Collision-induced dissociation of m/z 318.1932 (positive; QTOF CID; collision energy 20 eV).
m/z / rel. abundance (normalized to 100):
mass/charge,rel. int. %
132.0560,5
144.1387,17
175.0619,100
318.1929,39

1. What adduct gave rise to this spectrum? [M+H]+
2. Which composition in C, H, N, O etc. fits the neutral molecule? C16H23N5O2
3. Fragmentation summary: 175.0619 C8H7N4O+, 144.1387 C8H18NO+, 132.0560 C7H6N3+
4. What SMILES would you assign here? n1nc2ccccn2c1CNC(=O)N1CCOCC1CC(C)C
5. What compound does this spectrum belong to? 3-(2-methylpropyl)-N-({[1,2,4]triazolo[4,3-a]pyridin-3-yl}methyl)morpholine-4-carboxamide
